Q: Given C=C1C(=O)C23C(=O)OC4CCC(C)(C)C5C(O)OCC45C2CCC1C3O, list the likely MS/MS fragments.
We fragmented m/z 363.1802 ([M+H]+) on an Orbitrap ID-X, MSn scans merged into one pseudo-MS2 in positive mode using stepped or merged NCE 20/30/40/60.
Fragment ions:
strong (>30%): 152.0619 281.1537 299.1643 363.1803
medium (5-30%): 103.0539 105.0695 178.0777 253.1586
